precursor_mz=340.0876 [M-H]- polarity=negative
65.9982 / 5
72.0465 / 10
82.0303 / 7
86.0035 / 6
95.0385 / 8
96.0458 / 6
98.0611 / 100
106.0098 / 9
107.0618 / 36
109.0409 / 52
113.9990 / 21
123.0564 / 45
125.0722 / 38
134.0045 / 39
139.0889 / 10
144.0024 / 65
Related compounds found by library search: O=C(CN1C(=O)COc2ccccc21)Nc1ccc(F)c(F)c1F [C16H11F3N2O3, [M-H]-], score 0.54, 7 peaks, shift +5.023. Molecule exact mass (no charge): 341.0942. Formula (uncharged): C15H17ClFN3O3. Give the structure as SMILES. CN1CCN(C(=O)C(=O)Nc2ccc(Cl)c(F)c2)C(C)(C)C1=O. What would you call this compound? N-(4-chloro-3-fluorophenyl)-2-oxo-2-(2,2,4-trimethyl-3-oxopiperazin-1-yl)acetamide. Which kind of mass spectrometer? Bruker timsTOF Pro 2. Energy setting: 60 eV. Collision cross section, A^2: 181.3.
